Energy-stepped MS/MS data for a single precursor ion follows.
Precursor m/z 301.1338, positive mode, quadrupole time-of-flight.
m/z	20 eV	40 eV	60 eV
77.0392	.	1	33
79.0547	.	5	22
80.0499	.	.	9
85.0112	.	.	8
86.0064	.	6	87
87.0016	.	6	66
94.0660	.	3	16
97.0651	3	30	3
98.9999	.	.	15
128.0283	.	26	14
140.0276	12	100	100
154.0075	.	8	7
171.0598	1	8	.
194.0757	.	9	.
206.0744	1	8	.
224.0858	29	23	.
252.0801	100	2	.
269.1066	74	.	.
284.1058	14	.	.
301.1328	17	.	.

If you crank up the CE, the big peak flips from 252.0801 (C11H14N3O2S+) to 140.0276 (C5H6N3S+).
How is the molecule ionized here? [M+H]+. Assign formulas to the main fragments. 284.1058 C12H18N3O3S+, 269.1066 C11H17N4O2S+, 252.0801 C11H14N3O2S+, 224.0858 C10H14N3OS+, 140.0276 C5H6N3S+, 128.0283 C4H6N3S+, 97.0651 C6H9O+, 94.0660 C6H8N+. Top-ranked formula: C12H20N4O3S. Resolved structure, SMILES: COC(C)c1nsc(NCC2(C(N)=O)CCOCC2)n1. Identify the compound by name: 4-({[3-(1-methoxyethyl)-1,2,4-thiadiazol-5-yl]amino}methyl)oxane-4-carboxamide.
